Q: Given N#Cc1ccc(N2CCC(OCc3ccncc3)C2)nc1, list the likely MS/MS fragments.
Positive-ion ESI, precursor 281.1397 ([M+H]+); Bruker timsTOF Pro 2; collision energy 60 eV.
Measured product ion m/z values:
mz	norm. int. (%)	Annotation
156.056	17	C9H6N3+
144.056	16	C8H6N3+
132.056	37	C7H6N3+
108.045	25	C6H6NO+
105.046	11	C6H5N2+
103.030	100	C6H3N2+
93.058	12	C6H7N+
80.051	16	C5H6N+
Collision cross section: 160.9
